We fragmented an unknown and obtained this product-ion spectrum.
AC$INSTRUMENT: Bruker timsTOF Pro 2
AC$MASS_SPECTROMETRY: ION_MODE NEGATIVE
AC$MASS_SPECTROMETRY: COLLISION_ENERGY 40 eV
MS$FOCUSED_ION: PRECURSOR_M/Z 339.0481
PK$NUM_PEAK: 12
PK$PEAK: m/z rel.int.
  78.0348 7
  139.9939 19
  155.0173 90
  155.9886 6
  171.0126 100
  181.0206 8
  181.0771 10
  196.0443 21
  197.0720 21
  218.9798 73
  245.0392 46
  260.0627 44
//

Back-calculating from [M-H]-, 339.0481 + 1.0073 yields a neutral mass of 340.0554 Da.
Filtering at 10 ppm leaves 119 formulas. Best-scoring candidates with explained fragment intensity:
C12H10F2N6O2S -0.1 ppm, 100%
C14H16N2O4S2 +0.7 ppm, 100%
C13H14FN4O2PS -1.6 ppm, 100%
C10H12F3N4O4P +1.6 ppm, 99%
C15H15ClFN2O2P +3.0 ppm, 100%
Tie-break: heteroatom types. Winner C14H16N2O4S2 (+0.7 ppm, RDBE 8); runner-up C12H10F2N6O2S needs more element kinds.
Can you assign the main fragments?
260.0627 C13H12N2O2S-, loss of CH3O2S
245.0392 C12H9N2O2S-, loss of C2H6O2S
218.9798 C7H7O4S2-, loss of C7H8N2
181.0206 C8H7NO2S-, loss of C6H8NO2S
155.0173 C7H7O2S-, loss of C7H8N2O2S
139.9939 C6H4O2S-, loss of C8H11N2O2S
78.0348 C5H4N-, loss of C9H11NO4S2
Bond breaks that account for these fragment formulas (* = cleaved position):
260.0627 *c1ccc(S(=O)(=O)NC(C)c2cccnc2)cc1
245.0392 *c1ccc(S(=O)(=O)NC(*)c2cccnc2)cc1
218.9798 *S(=O)(=O)c1ccc(S(C)(=O)=O)cc1
181.0206 *c1ccc(S(=O)(=O)NC(*)C)cc1
Our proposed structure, CC(NS(=O)(=O)c1ccc(S(C)(=O)=O)cc1)c1cccnc1, matches the formula C14H16N2O4S2.
